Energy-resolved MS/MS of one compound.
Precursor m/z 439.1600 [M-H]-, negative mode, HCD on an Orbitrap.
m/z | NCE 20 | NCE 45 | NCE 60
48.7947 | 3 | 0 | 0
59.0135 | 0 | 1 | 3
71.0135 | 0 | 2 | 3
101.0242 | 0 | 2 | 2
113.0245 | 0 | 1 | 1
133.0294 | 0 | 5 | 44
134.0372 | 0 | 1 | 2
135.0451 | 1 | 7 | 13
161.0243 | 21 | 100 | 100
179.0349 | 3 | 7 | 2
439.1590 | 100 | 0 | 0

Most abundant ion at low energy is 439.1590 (C21H27O10-); at high energy it is 161.0243 (C9H5O3-).
1. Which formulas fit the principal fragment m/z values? 161.0243 C9H5O3-; 135.0451 C8H7O2-; 133.0294 C8H5O2-
2. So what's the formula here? C21H28O10
3. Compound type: Hydroxycinnamic acids and derivatives
4. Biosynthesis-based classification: Shikimates and Phenylpropanoids; Phenylpropanoids (C6-C3); Cinnamic acids and derivatives
5. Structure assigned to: Grandidentoside
6. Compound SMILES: O=C(C=Cc1ccc(O)c(O)c1)OC1C(OC2CCCCC2O)OC(CO)C(O)C1O
